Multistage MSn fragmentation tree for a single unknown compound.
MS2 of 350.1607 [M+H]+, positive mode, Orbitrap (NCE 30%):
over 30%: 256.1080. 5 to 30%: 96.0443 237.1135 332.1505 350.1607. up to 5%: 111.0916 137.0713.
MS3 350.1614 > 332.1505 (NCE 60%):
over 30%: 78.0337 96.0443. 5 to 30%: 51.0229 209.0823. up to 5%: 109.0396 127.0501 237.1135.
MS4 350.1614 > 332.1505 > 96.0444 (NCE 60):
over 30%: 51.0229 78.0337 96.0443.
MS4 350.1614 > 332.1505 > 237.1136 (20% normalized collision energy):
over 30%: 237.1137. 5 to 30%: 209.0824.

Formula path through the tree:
C19H20N5O2+ -(H2O)-> C19H18N5O+ -(C5H5NO)-> C14H13N4+
1. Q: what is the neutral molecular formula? C19H19N5O2
2. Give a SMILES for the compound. CCn1nc(C)cc1C(=O)Nc1cccc(C(=O)Nc2ccccn2)c1
